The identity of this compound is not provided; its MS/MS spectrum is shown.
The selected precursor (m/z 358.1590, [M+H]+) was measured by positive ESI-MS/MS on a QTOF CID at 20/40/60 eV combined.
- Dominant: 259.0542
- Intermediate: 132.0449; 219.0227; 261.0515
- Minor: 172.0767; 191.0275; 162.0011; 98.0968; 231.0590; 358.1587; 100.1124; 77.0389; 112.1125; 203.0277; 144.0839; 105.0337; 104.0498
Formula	C19H23N3O2S
Smiles	C=CCn1c(SCC(=O)N2CCCC(C)C2)nc2ccccc2c1=O
